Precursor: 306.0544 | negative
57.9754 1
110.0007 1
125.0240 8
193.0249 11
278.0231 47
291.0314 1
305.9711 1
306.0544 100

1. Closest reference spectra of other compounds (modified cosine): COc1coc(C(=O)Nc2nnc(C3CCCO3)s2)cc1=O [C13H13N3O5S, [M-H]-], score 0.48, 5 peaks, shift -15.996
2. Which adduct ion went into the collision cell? [M-H]-
3. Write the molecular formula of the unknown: C13H13N3O4S
4. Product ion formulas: 278.0231 C11H8N3O4S-, 125.0240 C6H5O3-
5. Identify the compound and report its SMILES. COc1coc(C(=O)Nc2nnc(C3CCC3)s2)cc1=O
6. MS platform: Orbitrap ID-X
7. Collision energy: NCE 20%
